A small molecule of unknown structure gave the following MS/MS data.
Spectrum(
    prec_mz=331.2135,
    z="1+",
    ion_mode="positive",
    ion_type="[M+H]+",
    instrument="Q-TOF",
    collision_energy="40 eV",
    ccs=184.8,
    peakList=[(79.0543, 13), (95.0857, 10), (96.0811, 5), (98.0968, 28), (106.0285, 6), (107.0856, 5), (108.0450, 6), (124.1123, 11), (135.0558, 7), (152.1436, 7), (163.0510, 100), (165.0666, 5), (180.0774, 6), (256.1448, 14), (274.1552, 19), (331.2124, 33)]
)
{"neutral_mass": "330.2056", "precursor_ion": "C18H27N4O2+", "fragments": "274.1552 C15H20N3O2+; 256.1448 C15H18N3O+; 163.0510 C8H7N2O2+; 98.0968 C6H12N+; 79.0543 C6H7+", "formula": "C18H26N4O2", "rdbe": "8", "groups": "amide, tertiary amine, pyridine, pyrrolidine", "smiles": "CCN1CCCC1C1CCCN1C(=O)c1ccc(C(=O)NC)nc1"}
